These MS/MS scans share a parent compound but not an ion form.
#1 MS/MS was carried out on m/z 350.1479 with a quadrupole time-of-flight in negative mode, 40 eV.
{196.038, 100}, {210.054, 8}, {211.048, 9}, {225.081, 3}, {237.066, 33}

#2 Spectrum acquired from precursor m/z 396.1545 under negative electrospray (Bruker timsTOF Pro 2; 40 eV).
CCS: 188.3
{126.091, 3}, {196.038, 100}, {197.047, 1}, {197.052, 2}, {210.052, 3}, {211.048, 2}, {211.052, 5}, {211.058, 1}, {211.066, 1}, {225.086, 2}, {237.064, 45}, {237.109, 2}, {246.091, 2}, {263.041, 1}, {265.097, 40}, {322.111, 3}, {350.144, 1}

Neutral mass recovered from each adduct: 351.1552 from 350.1479 as [M-H]-; 351.1563 from 396.1545 as [M+HCOO]-.
Predicted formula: C18H20F3N3O
Major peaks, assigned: from the [M+HCOO]- precursor, 265.097 C14H12F3N2-; 237.064 C12H8F3N2-; 196.038 C10H5F3N-
Suggested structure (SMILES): C(CC)NC(=O)C1CCCN1c1cc(C(F)(F)F)nc2ccccc12
